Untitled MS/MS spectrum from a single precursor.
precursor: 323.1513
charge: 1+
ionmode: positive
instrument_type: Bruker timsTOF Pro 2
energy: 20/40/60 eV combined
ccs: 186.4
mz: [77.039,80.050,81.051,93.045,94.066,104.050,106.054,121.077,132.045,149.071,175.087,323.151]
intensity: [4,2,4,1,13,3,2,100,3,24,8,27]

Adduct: [M+H]+
Formula: C18H18N4O2
Smiles: N#Cc1ccc(OC2CN(C(=O)C3CCCc4cn[nH]c43)C2)cc1
